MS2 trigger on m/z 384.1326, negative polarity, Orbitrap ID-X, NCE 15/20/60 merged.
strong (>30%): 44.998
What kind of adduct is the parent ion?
[M+HCOO]-
Which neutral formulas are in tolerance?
C14H18FN5O4 (+0.3 ppm), C16H22ClN3O3 (-1.7 ppm), C11H19F2N5O5 (-3.0 ppm), C9H22ClN9OS (-3.7 ppm), C13H22FNO8 (+4.3 ppm); 23 CHNOPSFCl formulas within 5 ppm
Q: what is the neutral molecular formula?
C16H22ClN3O3
In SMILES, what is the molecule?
Cc1cc(Cl)ccc1OC(C)C(=O)N1CCCN(C(N)=O)CC1
